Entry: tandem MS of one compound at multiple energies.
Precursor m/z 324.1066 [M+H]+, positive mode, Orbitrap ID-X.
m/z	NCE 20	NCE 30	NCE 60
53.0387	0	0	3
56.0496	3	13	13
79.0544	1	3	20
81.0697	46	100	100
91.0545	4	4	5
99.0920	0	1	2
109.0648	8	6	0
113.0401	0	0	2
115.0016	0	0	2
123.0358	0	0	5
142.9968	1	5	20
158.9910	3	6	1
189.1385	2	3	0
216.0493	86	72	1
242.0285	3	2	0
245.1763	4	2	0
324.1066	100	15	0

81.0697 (C6H9+) becomes the base peak at high energy, while 324.1066 (C16H19FNO3S+) holds that role at low energy.
{"fragments": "216.0493 C9H11FNO2S+, 142.9968 C6H4FOS+, 81.0697 C6H9+, 79.0544 C6H7+, 56.0496 C3H6N+", "formula": "C16H18FNO3S", "smiles": "O=C(C1CC=CCC1)N1CC(S(=O)(=O)c2ccc(F)cc2)C1"}
